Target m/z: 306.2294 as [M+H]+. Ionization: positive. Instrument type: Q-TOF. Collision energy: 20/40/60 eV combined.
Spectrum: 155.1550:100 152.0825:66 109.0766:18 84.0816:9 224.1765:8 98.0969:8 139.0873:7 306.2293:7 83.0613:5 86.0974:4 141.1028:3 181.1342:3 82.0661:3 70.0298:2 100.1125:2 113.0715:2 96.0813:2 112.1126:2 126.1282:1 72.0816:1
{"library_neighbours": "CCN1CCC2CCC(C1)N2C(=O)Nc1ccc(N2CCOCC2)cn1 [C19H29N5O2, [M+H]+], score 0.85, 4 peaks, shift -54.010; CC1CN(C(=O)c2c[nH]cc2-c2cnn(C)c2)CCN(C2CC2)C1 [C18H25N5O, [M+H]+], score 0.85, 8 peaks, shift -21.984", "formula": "C16H27N5O", "fragments": "224.1765 C12H22N3O+; 155.1550 C9H19N2+; 152.0825 C7H10N3O+; 139.0873 C7H11N2O+; 109.0766 C6H9N2+; 98.0969 C6H12N+; 84.0816 C5H10N+; 83.0613 C4H7N2+", "smiles": "Cc1cnn(CCNC(=O)N2CCN(C3CC3)CC(C)C2)c1", "name": "4-cyclopropyl-6-methyl-N-[2-(4-methyl-1H-pyrazol-1-yl)ethyl]-1,4-diazepane-1-carboxamide"}
